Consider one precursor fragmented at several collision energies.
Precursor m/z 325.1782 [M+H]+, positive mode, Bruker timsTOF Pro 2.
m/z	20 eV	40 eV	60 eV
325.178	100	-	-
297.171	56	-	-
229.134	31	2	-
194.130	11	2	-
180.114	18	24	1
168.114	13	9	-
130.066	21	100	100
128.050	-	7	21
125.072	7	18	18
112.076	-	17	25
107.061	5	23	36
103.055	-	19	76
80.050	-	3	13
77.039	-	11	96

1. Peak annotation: 180.114 C9H14N3O+; 168.114 C8H14N3O+; 125.072 C6H9N2O+; 112.076 C6H10NO+; 107.061 C6H7N2+; 80.050 C5H6N+; 77.039 C6H5+
2. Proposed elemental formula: C17H20N6O
3. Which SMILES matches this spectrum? c1ccccc1-n1cc(CN2CCOC(Cn3cccn3)C2)nn1
4. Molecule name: 4-[(1-phenyl-1H-1,2,3-triazol-4-yl)methyl]-2-[(1H-pyrazol-1-yl)methyl]morpholine
